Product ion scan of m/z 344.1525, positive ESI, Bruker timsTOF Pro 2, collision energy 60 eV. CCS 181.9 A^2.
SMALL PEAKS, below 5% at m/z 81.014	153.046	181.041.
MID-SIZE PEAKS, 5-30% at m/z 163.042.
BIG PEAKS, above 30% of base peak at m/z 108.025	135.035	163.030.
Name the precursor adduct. [M+H]+. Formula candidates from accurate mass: C14H19F2N5O3 (-1.1 ppm), C17H18FN5O2 (+2.2 ppm), C9H19F6N5O2 (+2.7 ppm), C13H23F2NO7 (+2.8 ppm), C15H26N3O2PS (-9.1 ppm); 50 CHNOPSFCl formulas within 10 ppm. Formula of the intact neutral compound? C17H18FN5O2. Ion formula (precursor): C17H19FN5O2+. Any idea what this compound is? 6-fluoro-4-{2-[5-(propan-2-yl)-1,2,4-oxadiazol-3-yl]pyrrolidine-1-carbonyl}-1H-1,3-benzodiazole. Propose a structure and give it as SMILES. CC(C)c1nc(C2CCCN2C(=O)c2cc(F)cc3[nH]cnc23)no1.
